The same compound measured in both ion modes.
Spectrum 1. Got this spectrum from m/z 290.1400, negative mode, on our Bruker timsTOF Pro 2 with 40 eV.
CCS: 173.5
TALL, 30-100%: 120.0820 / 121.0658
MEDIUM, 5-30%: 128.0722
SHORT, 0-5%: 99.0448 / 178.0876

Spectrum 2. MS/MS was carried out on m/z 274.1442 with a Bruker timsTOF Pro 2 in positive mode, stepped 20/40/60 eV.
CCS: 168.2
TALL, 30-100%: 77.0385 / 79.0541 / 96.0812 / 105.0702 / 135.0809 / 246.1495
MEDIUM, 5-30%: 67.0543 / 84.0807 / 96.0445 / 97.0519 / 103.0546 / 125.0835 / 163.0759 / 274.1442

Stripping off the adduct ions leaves 291.1473 from 290.1400 as [M-H]-, 291.1475 from 274.1442 as [M+H-H2O]+.
1. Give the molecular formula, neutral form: C16H21NO4
2. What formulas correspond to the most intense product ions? from the [M+H-H2O]+ precursor, 246.1495 C15H20NO2+; 135.0809 C9H11O+; 105.0702 C8H9+; 96.0812 C6H10N+; 77.0385 C6H5+
3. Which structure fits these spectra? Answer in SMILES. Cc1ccc(C)c(OCC(=O)NCC2(C(=O)O)CCC2)c1
